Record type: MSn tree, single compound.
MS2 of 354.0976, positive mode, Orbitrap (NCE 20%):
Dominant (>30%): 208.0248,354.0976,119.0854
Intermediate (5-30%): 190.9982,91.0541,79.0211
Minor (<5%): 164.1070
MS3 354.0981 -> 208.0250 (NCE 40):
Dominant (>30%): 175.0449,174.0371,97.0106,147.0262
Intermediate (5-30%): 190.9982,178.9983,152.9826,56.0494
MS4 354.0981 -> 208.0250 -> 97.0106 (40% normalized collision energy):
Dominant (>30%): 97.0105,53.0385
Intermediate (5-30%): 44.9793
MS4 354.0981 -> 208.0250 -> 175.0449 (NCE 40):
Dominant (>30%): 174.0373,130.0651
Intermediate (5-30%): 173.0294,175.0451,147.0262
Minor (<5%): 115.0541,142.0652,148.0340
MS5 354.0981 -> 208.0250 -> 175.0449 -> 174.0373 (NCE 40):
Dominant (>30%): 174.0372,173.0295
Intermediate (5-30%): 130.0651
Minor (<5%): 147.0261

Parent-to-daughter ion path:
C20H20NOS2+ -(C10H10O)-> C10H10NS2+ -(C5H5NS)-> C5H5S+
C20H20NOS2+ -(C10H10O)-> C10H10NS2+ -(HS)-> C10H9NS+ -(H)-> C10H8NS+
Adduct: [M+H-H2O]+
Formula: C20H21NO2S2
Smiles: c1cscc1C(O)c1ccc(CNC(=O)C(CC)c2ccccc2)s1
